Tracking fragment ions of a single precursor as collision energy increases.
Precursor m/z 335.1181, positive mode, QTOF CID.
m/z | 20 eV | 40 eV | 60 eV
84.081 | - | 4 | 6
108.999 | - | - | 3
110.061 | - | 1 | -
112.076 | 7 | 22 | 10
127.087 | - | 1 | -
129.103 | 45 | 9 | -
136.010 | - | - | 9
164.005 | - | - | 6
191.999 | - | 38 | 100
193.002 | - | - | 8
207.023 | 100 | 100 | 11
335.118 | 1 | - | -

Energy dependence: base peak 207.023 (C9H7N2O2S+) at low CE -> 191.999 (C8H4N2O2S+) at high CE.
Anyone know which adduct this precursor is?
[M+H]+
Annotate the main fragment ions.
207.023 C9H7N2O2S+; 191.999 C8H4N2O2S+; 129.103 C6H13N2O+; 112.076 C6H10NO+
Which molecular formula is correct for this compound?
C15H18N4O3S
Can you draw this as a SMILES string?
COc1cccc2sc(NC(=O)N3CCC(C(N)=O)CC3)nc12
